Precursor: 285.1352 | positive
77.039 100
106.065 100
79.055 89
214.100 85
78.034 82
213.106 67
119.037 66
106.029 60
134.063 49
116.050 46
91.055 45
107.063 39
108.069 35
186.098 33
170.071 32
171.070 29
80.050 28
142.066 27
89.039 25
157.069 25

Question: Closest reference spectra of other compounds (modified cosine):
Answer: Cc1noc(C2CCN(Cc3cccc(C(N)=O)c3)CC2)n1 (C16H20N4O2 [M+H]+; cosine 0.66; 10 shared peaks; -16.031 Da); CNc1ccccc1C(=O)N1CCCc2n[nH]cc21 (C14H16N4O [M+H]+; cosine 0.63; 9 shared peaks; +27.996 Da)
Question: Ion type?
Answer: [M+H]+
Question: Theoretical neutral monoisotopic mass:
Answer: 284.1273
Question: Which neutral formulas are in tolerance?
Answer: C12H25FO2S2 (-0.3 ppm), C15H16N4O2 (+2.1 ppm), C15H24OS2 (+3.8 ppm), C11H22ClFN2O3 (-8.4 ppm); 25 CHNOPSFCl formulas within 10 ppm
Question: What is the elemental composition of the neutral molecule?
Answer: C15H16N4O2
Question: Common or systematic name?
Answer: 6-[(6-ethylpyrimidin-4-yl)amino]-2-methyl-3,4-dihydro-2H-1,4-benzoxazin-3-one
Question: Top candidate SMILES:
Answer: CCc1cc(Nc2ccc3c(c2)NC(=O)C(C)O3)ncn1
Question: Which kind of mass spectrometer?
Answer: Bruker timsTOF Pro 2
Question: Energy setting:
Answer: 60 eV
Question: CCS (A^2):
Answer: 173.4
